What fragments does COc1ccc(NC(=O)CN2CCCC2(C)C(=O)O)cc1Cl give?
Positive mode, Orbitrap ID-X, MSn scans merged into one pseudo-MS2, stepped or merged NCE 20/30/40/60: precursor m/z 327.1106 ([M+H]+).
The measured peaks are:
m/e = 42.0339 43.0179 67.0541 84.0807 96.0806 97.0885 114.0912 124.0756 142.0860 148.0393 163.0629 281.1054 327.1107
INTENSITY = 5 2 3 33 54 4 58 3 100 4 4 57 11
ion = [C2H4N+] [C2H3O+] [C5H7+] [C5H10N+] [C6H10N+] [C6H11N+] [C6H12NO+] [C7H10NO+] [C7H12NO2+] [C8H6NO2+] - [C14H18ClN2O2+] [C15H20ClN2O4+]
